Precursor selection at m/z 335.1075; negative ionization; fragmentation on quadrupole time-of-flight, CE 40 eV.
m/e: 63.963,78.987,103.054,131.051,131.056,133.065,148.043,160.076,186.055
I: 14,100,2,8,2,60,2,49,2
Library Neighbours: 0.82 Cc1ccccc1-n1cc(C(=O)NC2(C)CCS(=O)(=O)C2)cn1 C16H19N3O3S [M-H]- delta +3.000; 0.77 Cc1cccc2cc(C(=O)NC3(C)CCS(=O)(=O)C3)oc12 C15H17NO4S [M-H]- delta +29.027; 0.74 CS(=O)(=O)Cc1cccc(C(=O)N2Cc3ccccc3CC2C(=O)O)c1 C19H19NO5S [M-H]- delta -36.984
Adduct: [M-H]-
Candidate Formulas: C16H20N2O4S (+1.2 ppm), C11H21ClN6O2S (+3.7 ppm), C10H23Cl2FN4O3 (+4.9 ppm), C9H17FN8O3S (+5.8 ppm), C11H18F2N6O2S (-9.6 ppm); 76 CHNOPSFCl formulas within 10 ppm
Formula: C16H20N2O4S
Rdbe: 8
Smiles: Cc1c(CNC(=O)N2CCC(S(C)(=O)=O)C2)oc2ccccc12
